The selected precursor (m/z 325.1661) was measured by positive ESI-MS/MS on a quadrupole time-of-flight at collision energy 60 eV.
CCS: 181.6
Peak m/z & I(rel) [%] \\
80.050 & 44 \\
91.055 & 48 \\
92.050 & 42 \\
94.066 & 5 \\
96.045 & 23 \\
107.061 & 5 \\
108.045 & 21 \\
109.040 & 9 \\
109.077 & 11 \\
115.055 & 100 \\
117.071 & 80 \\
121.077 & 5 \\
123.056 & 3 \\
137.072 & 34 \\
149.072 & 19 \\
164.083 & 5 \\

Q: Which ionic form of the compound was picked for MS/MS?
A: [M+H]+
Q: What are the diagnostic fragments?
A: 91.055 = benzyl/tropylium
Q: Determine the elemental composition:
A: C18H20N4O2
Q: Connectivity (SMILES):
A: Cn1cnc2c(c1=O)CCN(C(=O)NC1Cc3ccccc3C1)C2
Q: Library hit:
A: N-(2,3-dihydro-1H-inden-2-yl)-3-methyl-4-oxo-3H,4H,5H,6H,7H,8H-pyrido[3,4-d]pyrimidine-7-carboxamide
